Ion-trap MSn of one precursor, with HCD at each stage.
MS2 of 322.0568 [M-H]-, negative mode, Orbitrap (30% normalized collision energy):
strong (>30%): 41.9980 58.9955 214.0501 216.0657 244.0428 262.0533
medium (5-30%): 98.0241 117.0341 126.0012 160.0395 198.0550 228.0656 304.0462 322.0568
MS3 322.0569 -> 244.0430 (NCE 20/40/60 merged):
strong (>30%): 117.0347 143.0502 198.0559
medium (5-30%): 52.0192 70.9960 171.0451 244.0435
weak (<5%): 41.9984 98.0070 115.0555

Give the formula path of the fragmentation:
C15H16NO3S2- -(C2H6OS)-> C13H10NO2S-
{"formula": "C15H17NO3S2", "smiles": "O=C(NCC1(O)CSCCSC1)c1cc2ccccc2o1"}
